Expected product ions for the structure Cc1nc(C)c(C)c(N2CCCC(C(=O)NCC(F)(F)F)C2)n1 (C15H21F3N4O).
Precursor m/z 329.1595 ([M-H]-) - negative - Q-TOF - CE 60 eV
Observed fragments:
68.9960  37% "CF3-"
92.0500  12% "C6H6N-"
93.0341  2% "C6H5O-"
135.0925  23% "C8H11N2-"
136.0880  30% "C7H10N3-"
146.0727  100% "C8H8N3-"
158.0733  2%
160.0882  40% "C9H10N3-"
162.1038  37% "C9H12N3-"
253.1090  2%
Ion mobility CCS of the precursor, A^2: 180.3
